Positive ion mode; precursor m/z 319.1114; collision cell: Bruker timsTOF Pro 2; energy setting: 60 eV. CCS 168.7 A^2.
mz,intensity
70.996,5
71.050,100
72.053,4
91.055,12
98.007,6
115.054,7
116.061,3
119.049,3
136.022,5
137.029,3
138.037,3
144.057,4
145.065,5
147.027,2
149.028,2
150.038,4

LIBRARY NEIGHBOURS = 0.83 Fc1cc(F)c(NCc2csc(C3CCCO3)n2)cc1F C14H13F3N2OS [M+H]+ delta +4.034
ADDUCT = [M+H]+
NEUTRAL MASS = 318.1038
FORMULA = C16H18N2O3S
PRECURSOR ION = C16H19N2O3S+
DIAGNOSTIC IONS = 91.055 = benzyl/tropylium
SMILES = NC(=O)Cc1ccccc1OCc1csc(C2CCCO2)n1
